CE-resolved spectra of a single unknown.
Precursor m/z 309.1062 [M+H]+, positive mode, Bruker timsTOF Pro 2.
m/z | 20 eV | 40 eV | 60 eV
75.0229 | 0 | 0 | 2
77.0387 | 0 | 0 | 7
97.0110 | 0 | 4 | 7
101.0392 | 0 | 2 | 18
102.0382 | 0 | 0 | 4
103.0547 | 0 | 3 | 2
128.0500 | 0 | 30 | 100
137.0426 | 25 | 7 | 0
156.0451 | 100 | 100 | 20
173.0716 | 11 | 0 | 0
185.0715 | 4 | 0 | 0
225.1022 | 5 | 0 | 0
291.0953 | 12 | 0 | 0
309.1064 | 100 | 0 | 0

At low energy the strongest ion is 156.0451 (C10H6NO+), but at high energy 128.0500 (C9H6N+) outgrows it.
Formula	C18H16N2OS
Smiles	O=C(c1cccc2cccnc12)N1CCCC1c1cccs1
